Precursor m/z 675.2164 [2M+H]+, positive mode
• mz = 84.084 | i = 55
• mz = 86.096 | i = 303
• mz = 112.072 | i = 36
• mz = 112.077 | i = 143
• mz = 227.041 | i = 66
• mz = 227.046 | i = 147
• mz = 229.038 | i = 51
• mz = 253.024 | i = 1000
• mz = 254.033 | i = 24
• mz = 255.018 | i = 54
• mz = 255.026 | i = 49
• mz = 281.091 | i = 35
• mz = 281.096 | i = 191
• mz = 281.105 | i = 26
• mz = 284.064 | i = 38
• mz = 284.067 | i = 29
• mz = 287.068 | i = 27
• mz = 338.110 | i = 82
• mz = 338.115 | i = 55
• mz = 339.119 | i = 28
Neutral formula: C16H17F2N3OS. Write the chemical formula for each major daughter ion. 112.077 C6H10NO+; 86.096 C5H12N+. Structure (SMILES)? c1(F)cccc(F)c1Cc1cnc(NC(=O)N(C)CC2CC2)s1. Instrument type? Bruker timsTOF Pro 2. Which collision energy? 60 eV. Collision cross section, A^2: 246.5.
